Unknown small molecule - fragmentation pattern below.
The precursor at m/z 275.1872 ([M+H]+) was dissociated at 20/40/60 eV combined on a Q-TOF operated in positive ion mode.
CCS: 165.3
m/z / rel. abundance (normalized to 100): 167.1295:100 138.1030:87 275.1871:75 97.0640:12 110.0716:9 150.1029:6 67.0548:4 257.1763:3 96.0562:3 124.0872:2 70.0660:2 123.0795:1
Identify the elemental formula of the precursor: C15H23N4O+
Identify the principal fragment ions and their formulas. 167.1295 C8H15N4+, 150.1029 C8H12N3+, 138.1030 C7H12N3+, 110.0716 C5H8N3+, 97.0640 C6H9O+, 67.0548 C5H7+
Seeing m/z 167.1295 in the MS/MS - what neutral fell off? C7H8O
What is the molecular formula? C15H22N4O
Equivalents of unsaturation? 7
Key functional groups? amide; piperidine
What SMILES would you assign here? Cn1cnnc1C1CCCN(C(=O)CC2C=CCC2)C1
Exam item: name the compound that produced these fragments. 2-(cyclopent-2-en-1-yl)-1-[3-(4-methyl-4H-1,2,4-triazol-3-yl)piperidin-1-yl]ethan-1-one
